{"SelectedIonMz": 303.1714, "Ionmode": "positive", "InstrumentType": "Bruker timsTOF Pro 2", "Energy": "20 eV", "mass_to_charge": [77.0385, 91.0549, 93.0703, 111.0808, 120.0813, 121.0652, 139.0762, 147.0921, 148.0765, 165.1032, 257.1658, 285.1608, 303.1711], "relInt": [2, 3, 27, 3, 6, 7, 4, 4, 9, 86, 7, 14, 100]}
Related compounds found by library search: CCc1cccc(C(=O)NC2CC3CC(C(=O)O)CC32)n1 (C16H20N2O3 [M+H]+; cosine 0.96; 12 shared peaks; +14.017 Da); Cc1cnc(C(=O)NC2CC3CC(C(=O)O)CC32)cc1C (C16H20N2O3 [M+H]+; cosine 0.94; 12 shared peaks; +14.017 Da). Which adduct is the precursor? [M+H]+. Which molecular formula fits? C17H22N2O3. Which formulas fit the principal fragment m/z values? 285.1608 C17H21N2O2+; 165.1032 C9H13N2O+; 148.0765 C9H10NO+; 121.0652 C8H9O+; 93.0703 C7H9+. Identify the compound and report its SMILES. CC(C)c1cccc(C(=O)NC2CC3CC(C(=O)O)CC32)n1.
